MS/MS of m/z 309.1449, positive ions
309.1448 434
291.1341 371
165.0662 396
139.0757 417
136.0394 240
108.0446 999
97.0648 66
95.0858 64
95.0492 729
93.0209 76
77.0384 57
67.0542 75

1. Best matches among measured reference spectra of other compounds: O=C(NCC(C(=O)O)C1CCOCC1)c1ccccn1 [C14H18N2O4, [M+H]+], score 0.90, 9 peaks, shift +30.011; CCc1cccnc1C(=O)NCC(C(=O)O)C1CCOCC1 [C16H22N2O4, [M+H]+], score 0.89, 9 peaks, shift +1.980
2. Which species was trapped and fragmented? [M+H]+
3. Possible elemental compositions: C15H20N2O5 (+1.3 ppm), C15H29ClS2 (-7.5 ppm), C19H20N2S (+9.4 ppm), C12H24N2O5S (-9.6 ppm); 33 CHNOPSFCl formulas within 10 ppm
4. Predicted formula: C15H20N2O5
5. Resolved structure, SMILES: COc1ccnc(C(=O)NCC(C(=O)O)C2CCOCC2)c1
6. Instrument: Bruker timsTOF Pro 2
7. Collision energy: stepped 20/40/60 eV
8. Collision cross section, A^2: 174.2
